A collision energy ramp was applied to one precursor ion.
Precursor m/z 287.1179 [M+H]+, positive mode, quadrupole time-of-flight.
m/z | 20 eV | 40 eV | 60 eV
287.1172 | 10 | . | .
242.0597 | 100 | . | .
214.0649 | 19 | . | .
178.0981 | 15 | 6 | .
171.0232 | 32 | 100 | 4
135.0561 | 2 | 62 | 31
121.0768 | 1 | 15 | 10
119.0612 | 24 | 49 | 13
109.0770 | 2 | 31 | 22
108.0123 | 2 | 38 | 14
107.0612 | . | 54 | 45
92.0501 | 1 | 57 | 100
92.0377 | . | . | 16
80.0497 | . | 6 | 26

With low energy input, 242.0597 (C9H12N3O3S+) is the prominent product ion; with high energy input, 92.0501 (C6H6N+) is.
fragments	242.0597 C9H12N3O3S+, 214.0649 C8H12N3O2S+, 178.0981 C9H12N3O+, 135.0561 C7H7N2O+, 121.0768 C7H9N2+, 119.0612 C7H7N2+, 109.0770 C6H9N2+, 108.0123 C2H6NO2S+
formula	C11H18N4O3S
smiles	Cc1ccc(NC(=O)CN(C)S(=O)(=O)N(C)C)nc1
